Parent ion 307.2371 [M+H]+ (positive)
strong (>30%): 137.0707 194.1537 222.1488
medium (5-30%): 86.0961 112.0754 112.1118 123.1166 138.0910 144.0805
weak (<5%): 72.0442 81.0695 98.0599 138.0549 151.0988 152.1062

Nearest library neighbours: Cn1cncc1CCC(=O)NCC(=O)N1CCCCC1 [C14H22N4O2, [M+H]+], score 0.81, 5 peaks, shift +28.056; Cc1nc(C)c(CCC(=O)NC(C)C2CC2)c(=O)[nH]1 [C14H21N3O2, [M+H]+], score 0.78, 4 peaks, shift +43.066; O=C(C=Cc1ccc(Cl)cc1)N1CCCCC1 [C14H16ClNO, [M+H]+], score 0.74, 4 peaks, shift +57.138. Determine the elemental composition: C18H30N2O2. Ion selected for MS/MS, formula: C18H31N2O2+. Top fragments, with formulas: 222.1488 C13H20NO2+; 194.1537 C12H20NO+; 138.0910 C8H12NO+; 112.0754 C6H10NO+; 86.0961 C5H12N+. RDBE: 5. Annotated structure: C1CC2(C(=O)NCCN3CCCCC3)CC(=O)C1(C)C2(C)C. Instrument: Orbitrap ID-X. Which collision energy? NCE 60%.
